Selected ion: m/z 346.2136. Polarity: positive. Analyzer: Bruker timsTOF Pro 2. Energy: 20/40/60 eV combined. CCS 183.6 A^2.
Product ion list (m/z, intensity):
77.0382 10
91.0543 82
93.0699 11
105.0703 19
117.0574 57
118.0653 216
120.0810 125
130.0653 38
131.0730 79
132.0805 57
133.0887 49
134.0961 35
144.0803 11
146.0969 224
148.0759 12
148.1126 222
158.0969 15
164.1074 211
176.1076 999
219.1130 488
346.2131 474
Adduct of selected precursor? [M+H]+. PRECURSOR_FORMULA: C19H28N3O3+. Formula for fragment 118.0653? C8H8N+. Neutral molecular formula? C19H27N3O3. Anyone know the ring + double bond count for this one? 8. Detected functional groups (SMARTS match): aniline nitrogen; urea; benzene ring; morpholine. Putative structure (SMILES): O=C(NCc1ccccc1N1CCOCC1)NC1CCOC1C1CC1.
